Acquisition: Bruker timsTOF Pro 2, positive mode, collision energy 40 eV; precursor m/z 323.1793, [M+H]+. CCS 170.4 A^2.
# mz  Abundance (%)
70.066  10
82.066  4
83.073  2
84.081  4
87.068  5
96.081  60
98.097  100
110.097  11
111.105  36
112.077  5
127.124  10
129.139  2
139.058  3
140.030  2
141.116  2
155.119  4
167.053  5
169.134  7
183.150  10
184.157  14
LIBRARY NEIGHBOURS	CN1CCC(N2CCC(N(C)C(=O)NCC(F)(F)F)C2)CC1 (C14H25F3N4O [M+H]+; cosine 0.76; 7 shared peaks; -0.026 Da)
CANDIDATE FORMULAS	C17H26N2O2S (+1.6 ppm), C12H21F3N6O (-2.7 ppm), C17H23FN2O3 (+8.5 ppm); 29 CHNOPSFCl formulas within 10 ppm
FORMULA	C17H26N2O2S
FRAGMENTS	111.105 C7H13N+, 98.097 C6H12N+, 96.081 C6H10N+
SMILES	C1CC(CNC(=O)C(C)Oc2ccc(SC)cc2)CN(C)C1
